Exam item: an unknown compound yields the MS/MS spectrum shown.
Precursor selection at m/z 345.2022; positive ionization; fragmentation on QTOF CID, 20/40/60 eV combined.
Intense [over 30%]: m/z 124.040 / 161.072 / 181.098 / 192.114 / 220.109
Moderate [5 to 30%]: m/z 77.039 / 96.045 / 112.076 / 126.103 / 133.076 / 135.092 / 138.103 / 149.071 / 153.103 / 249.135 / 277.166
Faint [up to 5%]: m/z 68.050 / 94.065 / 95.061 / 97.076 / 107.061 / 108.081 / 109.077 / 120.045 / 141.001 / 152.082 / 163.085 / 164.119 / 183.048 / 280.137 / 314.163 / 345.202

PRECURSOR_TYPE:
[M+H]+
Enter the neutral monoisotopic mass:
344.1961
Ion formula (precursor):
C17H25N6O2+
Label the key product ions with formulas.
220.109 C11H14N3O2+, 192.114 C10H14N3O+, 161.072 C9H9N2O+
What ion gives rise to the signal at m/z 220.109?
C11H14N3O2+
The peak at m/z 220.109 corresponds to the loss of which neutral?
C6H11N3
MolecularFormula:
C17H24N6O2
Unsaturation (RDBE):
9
What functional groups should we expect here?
amide; lactam; pyrazole
Structure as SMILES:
Cc1c(C2C(C(=O)N(C)CCn3cccn3)CC(=O)N2C)cnn1C
